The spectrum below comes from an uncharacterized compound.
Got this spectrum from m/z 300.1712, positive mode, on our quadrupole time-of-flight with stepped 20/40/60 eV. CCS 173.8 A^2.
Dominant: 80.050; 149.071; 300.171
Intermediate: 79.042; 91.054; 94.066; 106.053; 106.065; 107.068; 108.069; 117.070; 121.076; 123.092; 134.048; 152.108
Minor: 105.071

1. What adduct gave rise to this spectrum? [M+H]+
2. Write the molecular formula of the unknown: C17H21N3O2
3. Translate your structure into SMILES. CC(NC(=O)NC(CO)Cc1ccccc1)c1ccncc1
